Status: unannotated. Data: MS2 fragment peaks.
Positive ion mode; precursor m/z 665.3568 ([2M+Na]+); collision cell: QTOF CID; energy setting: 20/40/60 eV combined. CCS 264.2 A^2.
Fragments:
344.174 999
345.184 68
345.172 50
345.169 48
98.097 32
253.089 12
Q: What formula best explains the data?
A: C17H24FN3O2
Q: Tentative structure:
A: CC(NC(=O)CNC(=O)CN1CCCC1C)c1ccc(F)cc1
